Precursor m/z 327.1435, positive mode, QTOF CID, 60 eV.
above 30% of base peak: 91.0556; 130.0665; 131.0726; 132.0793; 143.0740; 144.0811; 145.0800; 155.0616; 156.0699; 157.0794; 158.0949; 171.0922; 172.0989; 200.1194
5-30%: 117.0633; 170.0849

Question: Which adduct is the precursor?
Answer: [M+H]+
Question: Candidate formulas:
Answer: C15H17F3N4O (+2.4 ppm), C12H19ClN8O (-2.5 ppm), C13H22F3N2O2P (-2.7 ppm), C8H14F4N10 (+7.1 ppm), C17H20F2O4 (+10.0 ppm); 46 CHNOPSFCl formulas within 10 ppm
Question: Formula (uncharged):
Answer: C15H17F3N4O
Question: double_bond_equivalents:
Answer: 8
Question: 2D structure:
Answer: Cc1ccc(-n2nc(NCC(=O)NCC(F)(F)F)cc2C)cc1
